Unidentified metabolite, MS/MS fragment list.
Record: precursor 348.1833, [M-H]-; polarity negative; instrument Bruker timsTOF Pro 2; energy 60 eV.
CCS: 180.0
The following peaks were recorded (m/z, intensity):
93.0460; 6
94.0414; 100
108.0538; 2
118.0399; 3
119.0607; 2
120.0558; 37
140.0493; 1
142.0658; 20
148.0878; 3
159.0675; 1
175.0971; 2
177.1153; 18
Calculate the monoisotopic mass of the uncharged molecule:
349.1903
The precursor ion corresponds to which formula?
C20H22N5O-
Neutral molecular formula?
C20H23N5O
What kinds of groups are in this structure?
amide; aniline nitrogen; benzene ring; indole; piperidine
Inferred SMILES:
Cc1cccc2[nH]cc(CC(=O)N3CCC(Nc4cccnn4)CC3)c12
Name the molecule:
2-(4-methyl-1H-indol-3-yl)-1-{4-[(pyridazin-3-yl)amino]piperidin-1-yl}ethan-1-one
